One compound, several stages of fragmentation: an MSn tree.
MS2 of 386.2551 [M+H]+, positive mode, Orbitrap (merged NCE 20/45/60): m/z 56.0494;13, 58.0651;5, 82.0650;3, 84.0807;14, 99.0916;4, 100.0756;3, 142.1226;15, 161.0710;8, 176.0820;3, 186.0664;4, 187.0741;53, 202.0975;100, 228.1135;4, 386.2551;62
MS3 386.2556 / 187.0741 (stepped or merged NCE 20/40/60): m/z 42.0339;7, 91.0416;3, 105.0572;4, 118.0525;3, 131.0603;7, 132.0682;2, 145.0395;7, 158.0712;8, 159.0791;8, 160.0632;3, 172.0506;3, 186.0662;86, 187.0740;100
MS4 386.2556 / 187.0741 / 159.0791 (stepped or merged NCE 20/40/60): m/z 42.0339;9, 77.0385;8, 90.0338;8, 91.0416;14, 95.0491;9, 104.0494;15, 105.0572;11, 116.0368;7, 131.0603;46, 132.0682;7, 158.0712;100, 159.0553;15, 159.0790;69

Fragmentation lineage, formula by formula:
C21H32N5O2+, minus C11H23N2O gives C10H9N3O+, minus CO gives C9H9N3+
What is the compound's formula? C21H31N5O2. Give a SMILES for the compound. COc1cccc2ncnc(N3CCN(CC4CN(C(C)C)CCO4)CC3)c12.
